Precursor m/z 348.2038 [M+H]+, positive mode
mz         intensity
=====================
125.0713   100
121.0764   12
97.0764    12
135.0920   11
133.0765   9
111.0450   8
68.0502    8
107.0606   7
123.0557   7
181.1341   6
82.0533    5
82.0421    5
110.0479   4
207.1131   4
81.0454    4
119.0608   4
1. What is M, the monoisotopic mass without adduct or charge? 347.1957
2. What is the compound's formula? C17H25N5O3
3. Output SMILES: C1CCC(C(=O)NCc2cn(C)nc2OC)C(c2nccn2CC)O1
4. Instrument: Bruker timsTOF Pro 2
5. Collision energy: 60 eV
6. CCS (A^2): 181.8
